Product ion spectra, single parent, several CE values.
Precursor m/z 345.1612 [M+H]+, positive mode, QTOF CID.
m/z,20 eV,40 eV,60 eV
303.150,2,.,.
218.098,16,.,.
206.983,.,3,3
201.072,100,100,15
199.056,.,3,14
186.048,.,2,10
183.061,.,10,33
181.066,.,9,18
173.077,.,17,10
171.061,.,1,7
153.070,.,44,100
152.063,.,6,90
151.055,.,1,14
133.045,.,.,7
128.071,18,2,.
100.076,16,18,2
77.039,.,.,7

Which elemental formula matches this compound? C19H21FN2O3. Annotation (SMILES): c1ccc(F)c(Oc2ccccc2CNC(=O)C(C)(C)NC(C)=O)c1.
